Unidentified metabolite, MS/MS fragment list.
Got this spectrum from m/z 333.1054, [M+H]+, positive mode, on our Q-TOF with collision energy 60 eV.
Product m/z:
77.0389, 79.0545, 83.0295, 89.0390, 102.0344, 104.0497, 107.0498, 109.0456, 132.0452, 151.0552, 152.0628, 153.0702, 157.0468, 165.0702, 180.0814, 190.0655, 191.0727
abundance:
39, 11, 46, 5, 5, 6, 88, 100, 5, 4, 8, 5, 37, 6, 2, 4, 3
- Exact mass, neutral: 332.0972
- Ion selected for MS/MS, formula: C17H15F2N2O3+
- Which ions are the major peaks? 157.0468 C8H7F2O+, 104.0497 C7H6N+, 89.0390 C7H5+, 79.0545 C6H7+, 77.0389 C6H5+
- Assignment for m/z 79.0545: C6H7+
- Seeing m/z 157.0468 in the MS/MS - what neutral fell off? C9H8N2O2
- What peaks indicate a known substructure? 77.0389 = phenyl
- Which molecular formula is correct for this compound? C17H14F2N2O3
- Count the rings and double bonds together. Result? 11
- Which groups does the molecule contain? amide, benzene ring
- Write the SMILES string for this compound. O=C(Cc1noc2ccccc12)NCc1cccc(OC(F)F)c1
